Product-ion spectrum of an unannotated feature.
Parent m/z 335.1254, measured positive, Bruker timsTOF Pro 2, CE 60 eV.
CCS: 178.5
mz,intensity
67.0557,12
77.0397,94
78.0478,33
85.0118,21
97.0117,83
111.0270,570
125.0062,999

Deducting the [M+H]+ adduct from the precursor gives 335.1254 - 1.0073 = 334.1181 Da.
75 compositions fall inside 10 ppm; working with C17H22N2OS2 (+2.3 ppm; RDBE 8).
Subformula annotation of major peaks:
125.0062 C6H5OS+, loss of C11H18N2S
111.0270 C6H7S+, loss of C11H16N2OS
97.0117 C5H5S+, loss of C12H18N2OS
78.0478 C6H6+, loss of C11H17N2OS2
77.0397 C6H5+, loss of C11H18N2OS2
Assign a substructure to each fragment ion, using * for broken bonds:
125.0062 *C(=O)c1ccc(C)s1
111.0270 *CCc1cccs1
Confirmed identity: 5-methyl-N-{1-[2-(thiophen-2-yl)ethyl]piperidin-4-yl}thiophene-2-carboxamide, C17H22N2OS2, Cc1ccc(C(=O)NC2CCN(CCc3cccs3)CC2)s1
